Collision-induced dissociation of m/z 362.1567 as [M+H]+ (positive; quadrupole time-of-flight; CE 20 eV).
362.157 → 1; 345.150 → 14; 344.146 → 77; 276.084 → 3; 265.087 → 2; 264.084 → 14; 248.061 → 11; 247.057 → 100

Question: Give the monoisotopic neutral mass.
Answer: 361.1489
Question: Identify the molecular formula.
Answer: C20H21F2NO3
Question: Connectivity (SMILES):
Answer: COc1ccc(-c2ccc(C(=O)NCCC3(O)CCC3)c(F)c2)c(F)c1
